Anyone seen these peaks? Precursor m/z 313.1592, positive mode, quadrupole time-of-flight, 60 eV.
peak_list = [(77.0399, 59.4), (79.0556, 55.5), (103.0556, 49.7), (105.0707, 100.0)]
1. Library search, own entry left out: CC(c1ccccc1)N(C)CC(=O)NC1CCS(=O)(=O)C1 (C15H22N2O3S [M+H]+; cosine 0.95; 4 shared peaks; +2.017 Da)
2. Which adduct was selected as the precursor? [M+H]+
3. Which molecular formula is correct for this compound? C15H24N2O3S
4. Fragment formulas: 105.0707 C8H9+, 103.0556 C8H7+, 77.0399 C6H5+
5. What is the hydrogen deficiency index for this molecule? 5
6. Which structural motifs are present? amide; sulfonamide; benzene ring
7. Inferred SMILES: C(C)N(CC(=O)NC(C)C)S(=O)(=O)c1ccc(C)cc1C
